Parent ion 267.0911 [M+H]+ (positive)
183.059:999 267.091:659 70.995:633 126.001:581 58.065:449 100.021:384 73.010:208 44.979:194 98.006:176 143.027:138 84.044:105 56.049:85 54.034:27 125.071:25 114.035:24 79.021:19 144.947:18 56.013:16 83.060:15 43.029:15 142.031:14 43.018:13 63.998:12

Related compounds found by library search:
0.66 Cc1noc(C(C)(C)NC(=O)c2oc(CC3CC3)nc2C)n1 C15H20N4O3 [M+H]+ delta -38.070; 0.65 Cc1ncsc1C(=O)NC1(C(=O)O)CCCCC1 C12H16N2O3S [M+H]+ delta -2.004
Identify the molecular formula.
C11H14N4O2S
Structural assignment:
Cc1nc(C(C)(C)NC(=O)c2scnc2C)no1
MS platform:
Orbitrap ID-X, MSn scans merged into one pseudo-MS2
Which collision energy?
stepped or merged NCE 20/30/40/60
